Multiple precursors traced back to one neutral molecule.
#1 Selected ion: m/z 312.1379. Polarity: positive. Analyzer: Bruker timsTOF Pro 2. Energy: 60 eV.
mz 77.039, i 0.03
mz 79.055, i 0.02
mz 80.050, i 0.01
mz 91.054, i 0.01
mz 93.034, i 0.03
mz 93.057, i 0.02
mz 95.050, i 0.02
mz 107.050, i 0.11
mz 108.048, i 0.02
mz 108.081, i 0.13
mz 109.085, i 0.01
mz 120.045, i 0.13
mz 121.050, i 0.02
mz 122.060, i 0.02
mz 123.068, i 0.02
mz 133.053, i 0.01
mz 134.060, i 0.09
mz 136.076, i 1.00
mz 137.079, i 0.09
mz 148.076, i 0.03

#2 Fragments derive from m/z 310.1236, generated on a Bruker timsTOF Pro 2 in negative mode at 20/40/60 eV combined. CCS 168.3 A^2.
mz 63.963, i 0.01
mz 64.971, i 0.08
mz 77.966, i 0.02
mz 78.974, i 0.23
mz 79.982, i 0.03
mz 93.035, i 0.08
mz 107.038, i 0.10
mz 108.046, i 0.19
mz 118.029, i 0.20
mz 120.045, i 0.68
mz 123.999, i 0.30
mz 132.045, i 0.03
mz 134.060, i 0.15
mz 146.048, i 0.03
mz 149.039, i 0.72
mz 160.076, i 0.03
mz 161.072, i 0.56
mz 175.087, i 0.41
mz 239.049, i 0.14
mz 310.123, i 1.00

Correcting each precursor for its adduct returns 311.1306 from 312.1379 as [M+H]+, 311.1309 from 310.1236 as [M-H]-.
FORMULA	C14H21N3O3S
FRAGMENTS	from the [M-H]- precursor, 175.087 C10H11N2O-, 161.072 C9H9N2O-, 149.039 C4H9N2O2S-, 123.999 C4H2N3S-, 120.045 C7H6NO-
SMILES	O=S(=O)(N1CCCC1)N1CCN(c2ccccc2O)CC1
